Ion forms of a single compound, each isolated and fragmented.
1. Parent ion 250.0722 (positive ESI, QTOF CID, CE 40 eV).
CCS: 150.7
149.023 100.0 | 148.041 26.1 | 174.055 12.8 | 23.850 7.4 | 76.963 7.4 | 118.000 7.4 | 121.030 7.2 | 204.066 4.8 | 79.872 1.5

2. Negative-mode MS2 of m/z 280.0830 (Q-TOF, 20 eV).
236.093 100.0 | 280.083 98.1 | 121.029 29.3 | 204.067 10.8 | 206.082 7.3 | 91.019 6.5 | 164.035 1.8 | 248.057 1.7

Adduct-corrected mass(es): 281.0911 from 250.0722 as [M+H-CH3OH]+, 281.0903 from 280.0830 as [M-H]-.
FORMULA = C13H15NO6
FRAGMENTS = from the [M+H-CH3OH]+ precursor, 204.066 C11H10NO3+, 174.055 C10H8NO2+, 149.023 C8H5O3+, 148.041 C8H6NO2+, 121.030 C7H5O2+
SMILES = C(COC)C(NC(=O)c1ccc2c(c1)OCO2)C(=O)O
